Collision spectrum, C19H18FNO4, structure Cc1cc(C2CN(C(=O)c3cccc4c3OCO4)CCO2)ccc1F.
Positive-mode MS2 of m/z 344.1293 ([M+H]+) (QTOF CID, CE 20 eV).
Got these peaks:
w [up to 5%]:
137.041 181.067 234.077
m [5 to 30%]:
178.103 193.050 227.086 257.098 326.119
s [over 30%]:
149.024 344.131
